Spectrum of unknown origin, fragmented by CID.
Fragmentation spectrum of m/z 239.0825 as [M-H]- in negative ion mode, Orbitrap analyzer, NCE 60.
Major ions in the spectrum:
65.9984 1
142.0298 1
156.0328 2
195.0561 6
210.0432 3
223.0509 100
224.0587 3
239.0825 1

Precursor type [M-H]-; M(neutral) = 239.0825 + 1.0073 = 240.0898 Da.
For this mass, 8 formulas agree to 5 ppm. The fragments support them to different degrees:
C14H12N2O2 -0.4 ppm, 100%
C6H14ClFN6O -1.6 ppm, 97%
C11H16ClF3 +2.1 ppm, 85%
C9H13ClN6 +3.1 ppm, 8%
C7H12N8S -3.3 ppm, 0%
Given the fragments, C14H12N2O2 is the most plausible formula (-0.4 ppm; RDBE 10).
My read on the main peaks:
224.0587 C13H8N2O2-, loss of a methyl radical (CH3)
223.0509 C13H7N2O2-, loss of CH4
195.0561 C12H7N2O-, loss of C2H4O
It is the C14H12N2O2 compound drawn as CC(C)c1nc2c([nH]1)C(=O)C(=O)c1ccccc1-2.
